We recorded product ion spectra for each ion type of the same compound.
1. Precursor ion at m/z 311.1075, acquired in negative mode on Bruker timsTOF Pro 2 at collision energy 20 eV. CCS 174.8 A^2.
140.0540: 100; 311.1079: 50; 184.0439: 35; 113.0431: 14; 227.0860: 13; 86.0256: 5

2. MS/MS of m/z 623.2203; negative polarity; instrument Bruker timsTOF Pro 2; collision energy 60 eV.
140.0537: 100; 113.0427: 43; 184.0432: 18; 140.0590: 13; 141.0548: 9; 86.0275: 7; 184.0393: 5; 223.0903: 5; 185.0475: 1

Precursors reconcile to 312.1148 from 311.1075 as [M-H]-, 312.1138 from 623.2203 as [2M-H]-.
- Chemical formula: C14H20N2O4S
- Determine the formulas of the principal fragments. from the [M-H]- precursor, 227.0860 C10H15N2O2S-; 140.0540 C7H10NS-; 86.0256 C3H4NO2-
- Proposed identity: 2-[4-(4-tert-butyl-1,3-thiazole-5-carbonyl)morpholin-2-yl]acetic acid
- SMILES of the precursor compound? CC(C)(C)c1ncsc1C(=O)N1CCOC(CC(=O)O)C1
